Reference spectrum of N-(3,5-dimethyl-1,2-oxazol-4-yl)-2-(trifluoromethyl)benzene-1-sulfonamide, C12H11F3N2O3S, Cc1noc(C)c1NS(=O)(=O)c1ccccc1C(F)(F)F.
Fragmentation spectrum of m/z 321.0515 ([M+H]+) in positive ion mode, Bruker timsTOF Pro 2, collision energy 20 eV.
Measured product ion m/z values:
Ion m/z = 69.045; 86.060; 112.064; 145.027; 170.992; 192.994; 208.989; 321.052
RA = 26; 19; 81; 25; 14; 100; 27; 38
